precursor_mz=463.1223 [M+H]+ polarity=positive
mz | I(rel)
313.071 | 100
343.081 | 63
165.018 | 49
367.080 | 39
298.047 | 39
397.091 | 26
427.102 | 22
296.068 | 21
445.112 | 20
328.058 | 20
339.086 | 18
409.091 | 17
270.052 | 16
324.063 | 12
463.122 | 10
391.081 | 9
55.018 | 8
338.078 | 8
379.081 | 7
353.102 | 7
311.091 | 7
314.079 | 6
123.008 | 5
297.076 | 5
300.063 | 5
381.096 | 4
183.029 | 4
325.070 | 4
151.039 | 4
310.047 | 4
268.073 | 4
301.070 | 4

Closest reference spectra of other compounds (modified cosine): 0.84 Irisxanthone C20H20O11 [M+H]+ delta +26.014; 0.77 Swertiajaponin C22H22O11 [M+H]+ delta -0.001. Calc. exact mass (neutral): 462.1162. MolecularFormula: C22H22O11. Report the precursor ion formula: C22H23O11+. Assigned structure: COc1cc(-c2cc(=O)c3c(O)c(C4OC(CO)C(O)C(O)C4O)c(O)cc3o2)ccc1O. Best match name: Isoscoparin. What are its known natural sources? Isatis tinctoria, Gentiana sino-ornata, among others. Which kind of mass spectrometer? Orbitrap ID-X, MSn scans merged into one pseudo-MS2. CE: merged NCE 20/30/40/60.
